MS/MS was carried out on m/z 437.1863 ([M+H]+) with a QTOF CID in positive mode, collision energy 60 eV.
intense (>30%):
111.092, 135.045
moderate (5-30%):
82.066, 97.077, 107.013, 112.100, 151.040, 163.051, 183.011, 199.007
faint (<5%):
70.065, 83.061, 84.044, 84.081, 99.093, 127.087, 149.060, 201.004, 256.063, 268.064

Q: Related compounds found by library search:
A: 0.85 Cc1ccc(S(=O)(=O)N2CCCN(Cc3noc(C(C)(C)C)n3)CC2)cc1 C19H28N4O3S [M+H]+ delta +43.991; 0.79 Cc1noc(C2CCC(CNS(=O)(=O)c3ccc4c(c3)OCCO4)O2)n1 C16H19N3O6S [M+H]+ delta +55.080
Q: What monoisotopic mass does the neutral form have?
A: 436.1780
Q: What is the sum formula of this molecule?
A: C20H28N4O5S
Q: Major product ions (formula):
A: 135.045 C8H7O2+, 112.100 C6H12N2+, 111.092 C6H11N2+, 107.013 C6H3O2+, 82.066 C5H8N+
Q: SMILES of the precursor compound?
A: c12cc(S(=O)(=O)N3CCCN(Cc4noc(C(C)(C)C)n4)CC3)ccc1OCCO2
